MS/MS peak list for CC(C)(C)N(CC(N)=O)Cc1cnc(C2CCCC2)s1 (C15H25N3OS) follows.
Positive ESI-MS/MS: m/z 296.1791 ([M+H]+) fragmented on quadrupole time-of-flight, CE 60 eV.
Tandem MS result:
70.9952: 138, 77.0389: 167, 79.0545: 193 = C6H7+, 86.0061: 42 = C3H4NS+, 98.0065: 1000 = C4H4NS+, 100.0220: 50 = C4H6NS+, 105.0710: 34, 115.0547: 38, 118.0658: 61, 124.0222: 135 = C6H6NS+, 132.0814: 118, 134.0187: 50 = C8H6S+, 154.0690: 213 = C8H12NS+
Ion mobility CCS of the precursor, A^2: 172.8
